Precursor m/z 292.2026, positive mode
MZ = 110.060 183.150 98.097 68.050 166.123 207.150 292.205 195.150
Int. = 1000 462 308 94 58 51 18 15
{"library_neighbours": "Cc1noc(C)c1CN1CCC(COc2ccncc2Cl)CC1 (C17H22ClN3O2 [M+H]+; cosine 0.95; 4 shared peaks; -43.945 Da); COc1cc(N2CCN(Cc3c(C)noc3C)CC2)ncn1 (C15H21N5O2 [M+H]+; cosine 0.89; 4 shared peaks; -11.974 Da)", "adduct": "[M+H]+", "formula": "C16H25N3O2", "fragments": "183.150 C10H19N2O+; 166.123 C10H16NO+; 110.060 C6H8NO+; 98.097 C6H12N+; 68.050 C4H6N+", "rdbe": "6", "smiles": "C=CCNC(=O)C1(NCc2c(C)noc2C)CCCCC1", "instrument": "Bruker timsTOF Pro 2", "collision_energy": "20 eV", "ccs": "172.6"}
